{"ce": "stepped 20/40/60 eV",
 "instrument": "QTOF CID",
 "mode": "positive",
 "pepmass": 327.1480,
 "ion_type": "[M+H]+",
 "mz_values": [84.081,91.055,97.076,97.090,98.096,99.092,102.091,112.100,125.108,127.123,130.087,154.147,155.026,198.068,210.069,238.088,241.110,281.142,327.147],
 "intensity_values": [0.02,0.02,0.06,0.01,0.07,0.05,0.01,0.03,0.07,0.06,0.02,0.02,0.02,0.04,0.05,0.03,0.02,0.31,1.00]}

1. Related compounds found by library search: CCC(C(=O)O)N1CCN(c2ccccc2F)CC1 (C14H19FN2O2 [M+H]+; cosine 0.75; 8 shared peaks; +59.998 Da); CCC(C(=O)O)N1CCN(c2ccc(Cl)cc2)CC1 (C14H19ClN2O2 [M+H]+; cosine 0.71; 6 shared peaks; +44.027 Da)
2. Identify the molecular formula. C16H23ClN2O3
3. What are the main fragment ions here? 281.142 C15H22ClN2O+; 127.123 C7H15N2+; 125.108 C7H13N2+; 98.096 C6H12N+; 97.076 C5H9N2+
4. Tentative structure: CCC(C(=O)O)N1CCN(CCOc2ccccc2Cl)CC1
